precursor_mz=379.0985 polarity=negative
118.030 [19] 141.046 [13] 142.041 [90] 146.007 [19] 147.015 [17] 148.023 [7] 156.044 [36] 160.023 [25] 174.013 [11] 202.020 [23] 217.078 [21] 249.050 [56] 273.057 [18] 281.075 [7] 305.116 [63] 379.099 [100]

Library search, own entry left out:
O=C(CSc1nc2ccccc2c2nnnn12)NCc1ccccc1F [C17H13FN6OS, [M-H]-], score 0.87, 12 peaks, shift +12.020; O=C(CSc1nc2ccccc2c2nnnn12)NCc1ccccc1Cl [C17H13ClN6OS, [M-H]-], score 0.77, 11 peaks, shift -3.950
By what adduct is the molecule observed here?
[M-H]-
What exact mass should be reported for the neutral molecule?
380.1055
Proposed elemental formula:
C18H16N6O2S
Peak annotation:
273.057 C11H9N6OS-; 202.020 C8H4N5S-; 160.023 C9H6NS-; 146.007 C8H4NS-; 118.030 C7H4NO-
Suggested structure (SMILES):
S(CC(=O)NCc1ccccc1OC)c1nc2ccccc2c2nnnn12
Which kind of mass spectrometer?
Bruker timsTOF Pro 2
Energy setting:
20/40/60 eV combined
Collision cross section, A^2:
185.9
